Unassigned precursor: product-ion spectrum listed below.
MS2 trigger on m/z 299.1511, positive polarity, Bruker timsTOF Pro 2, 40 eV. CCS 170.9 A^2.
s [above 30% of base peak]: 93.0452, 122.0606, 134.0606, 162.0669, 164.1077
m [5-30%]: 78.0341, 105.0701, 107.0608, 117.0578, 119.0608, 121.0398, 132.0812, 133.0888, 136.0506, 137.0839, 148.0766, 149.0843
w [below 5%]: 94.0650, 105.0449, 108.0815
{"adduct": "[M+H]+", "formula": "C16H18N4O2", "smiles": "COc1ccc(C)cc1NCCn1nc2ccccn2c1=O", "name": "2-{2-[(2-methoxy-5-methylphenyl)amino]ethyl}-2H,3H-[1,2,4]triazolo[4,3-a]pyridin-3-one"}
